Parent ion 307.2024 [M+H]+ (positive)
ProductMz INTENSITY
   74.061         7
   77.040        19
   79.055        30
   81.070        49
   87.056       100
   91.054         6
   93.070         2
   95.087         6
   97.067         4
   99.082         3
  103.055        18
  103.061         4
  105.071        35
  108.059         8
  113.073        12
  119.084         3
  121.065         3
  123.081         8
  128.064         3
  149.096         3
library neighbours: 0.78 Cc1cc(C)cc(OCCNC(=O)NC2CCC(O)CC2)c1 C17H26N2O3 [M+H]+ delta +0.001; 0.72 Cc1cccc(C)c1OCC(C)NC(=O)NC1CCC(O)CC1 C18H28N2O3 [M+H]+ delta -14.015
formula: C17H26N2O3
rdbe: 6
smiles: Cc1cccc(C)c1OCCNC(=O)NC1CCOC(C)C1
instrument: Bruker timsTOF Pro 2
collision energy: 60 eV
ccs: 177.3
